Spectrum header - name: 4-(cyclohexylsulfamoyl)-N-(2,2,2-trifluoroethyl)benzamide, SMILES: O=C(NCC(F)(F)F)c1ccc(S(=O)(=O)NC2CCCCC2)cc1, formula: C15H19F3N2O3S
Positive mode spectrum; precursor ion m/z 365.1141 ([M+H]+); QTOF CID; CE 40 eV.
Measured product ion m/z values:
Abundant (> 30 %): 184.007, 103.018, 263.030, 202.048
Less abundant (5–30 %): 204.064, 283.037, 141.001, 106.010, 77.039, 365.115, 105.035, 126.017, 266.085, 174.054, 202.123, 184.058
CCS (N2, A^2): 191.7
